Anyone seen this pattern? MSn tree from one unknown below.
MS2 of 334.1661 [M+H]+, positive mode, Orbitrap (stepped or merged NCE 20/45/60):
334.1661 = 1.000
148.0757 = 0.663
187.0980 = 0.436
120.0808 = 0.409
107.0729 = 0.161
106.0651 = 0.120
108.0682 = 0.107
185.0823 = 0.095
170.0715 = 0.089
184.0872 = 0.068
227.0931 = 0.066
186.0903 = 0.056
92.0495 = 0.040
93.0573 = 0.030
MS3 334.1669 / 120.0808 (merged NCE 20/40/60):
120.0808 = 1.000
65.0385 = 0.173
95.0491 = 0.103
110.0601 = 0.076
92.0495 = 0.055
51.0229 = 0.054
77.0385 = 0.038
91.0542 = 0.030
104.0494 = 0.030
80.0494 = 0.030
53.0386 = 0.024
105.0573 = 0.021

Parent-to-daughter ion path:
C19H20N5O+, minus C11H10N4O gives C8H10N+
So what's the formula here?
C19H19N5O
Canonical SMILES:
c1(C)cncc(CCC(=O)Nc2ccc(Nc3ncccn3)cc2)c1
